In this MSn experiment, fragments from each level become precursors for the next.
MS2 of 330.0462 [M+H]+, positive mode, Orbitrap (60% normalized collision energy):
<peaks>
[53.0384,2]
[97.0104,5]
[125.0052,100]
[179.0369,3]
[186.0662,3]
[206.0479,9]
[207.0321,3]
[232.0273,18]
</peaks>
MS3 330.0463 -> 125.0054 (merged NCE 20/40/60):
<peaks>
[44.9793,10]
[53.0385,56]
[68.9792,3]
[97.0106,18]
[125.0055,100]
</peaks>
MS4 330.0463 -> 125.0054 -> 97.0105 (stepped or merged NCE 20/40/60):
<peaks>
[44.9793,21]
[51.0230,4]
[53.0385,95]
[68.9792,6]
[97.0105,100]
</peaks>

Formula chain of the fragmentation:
C16H13ClN3OS+ -(C10H8ClN3)-> C6H5OS+ -(CO)-> C5H5S+
Formula: C16H12ClN3OS
Smiles: Cc1ccsc1C(=O)Nc1cnc(-c2ccc(Cl)cc2)nc1
Name: N-[2-(4-chlorophenyl)pyrimidin-5-yl]-3-methylthiophene-2-carboxamide
